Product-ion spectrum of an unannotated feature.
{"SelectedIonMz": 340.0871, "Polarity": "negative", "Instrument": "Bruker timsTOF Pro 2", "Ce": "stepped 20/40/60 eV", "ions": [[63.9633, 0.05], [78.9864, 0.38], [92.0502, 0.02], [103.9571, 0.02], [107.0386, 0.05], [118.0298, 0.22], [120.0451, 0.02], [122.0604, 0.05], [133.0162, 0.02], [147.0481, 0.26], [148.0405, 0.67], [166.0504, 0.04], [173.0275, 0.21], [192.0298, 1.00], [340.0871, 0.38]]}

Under [M-H]-, neutral M equals 340.0871 + 1.0073 = 341.0944 Da.
Candidates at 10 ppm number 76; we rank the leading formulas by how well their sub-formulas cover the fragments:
C15H19NO6S +3.1 ppm, 100%
C13H16FN5O3S -4.1 ppm, 100%
C16H15N5O2S -0.8 ppm, 99%
C14H17FN3O4P +0.9 ppm, 98%
Tied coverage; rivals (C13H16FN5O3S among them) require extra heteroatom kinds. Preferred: C15H19NO6S, +3.1 ppm, RDBE 7.
Explained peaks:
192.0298 C9H6NO4-, loss of C6H12O2S
173.0275 C7H9O3S-, loss of C8H9NO3
148.0405 C8H6NO2-, loss of C7H12O4S
147.0481 C6H11O2S-, loss of C9H7NO4
118.0298 C7H4NO-, loss of C8H14O5S
107.0386 C6H5NO-, loss of C9H13O5S
78.9864 CH3O2S-, loss of C14H15NO4
Fragmentation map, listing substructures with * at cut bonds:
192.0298 *C(=O)Nc1ccc(C(=O)O)c(OC)c1
173.0275 *C(=O)CS(=O)(=O)C1CCCC1
147.0481 *CS(=O)(=O)C1CCCC1
118.0298 *Nc1ccc(*)c(OC)c1
Answer: C15H19NO6S, COc1cc(NC(=O)CS(=O)(=O)C2CCCC2)ccc1C(=O)O
